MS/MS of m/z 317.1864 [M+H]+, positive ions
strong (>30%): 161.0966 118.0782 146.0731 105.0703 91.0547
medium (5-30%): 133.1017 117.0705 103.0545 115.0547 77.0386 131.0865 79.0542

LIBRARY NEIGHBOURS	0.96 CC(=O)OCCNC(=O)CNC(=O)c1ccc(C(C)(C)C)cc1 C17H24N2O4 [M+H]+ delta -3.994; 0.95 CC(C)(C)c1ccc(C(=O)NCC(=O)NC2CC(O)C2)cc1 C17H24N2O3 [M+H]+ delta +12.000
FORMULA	C18H24N2O3
FRAGMENTS	161.0966 C11H13O+, 146.0731 C10H10O+, 133.1017 C10H13+, 131.0865 C10H11+, 118.0782 C9H10+, 117.0705 C9H9+, 115.0547 C9H7+, 77.0386 C6H5+
GROUPS	amide; benzene ring
SMILES	CC(C)(C)c1ccc(C(=O)NCC(=O)N2CCC23COC3)cc1
INSTRUMENT	Bruker timsTOF Pro 2
COLLISION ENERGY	60 eV
CCS	186.3
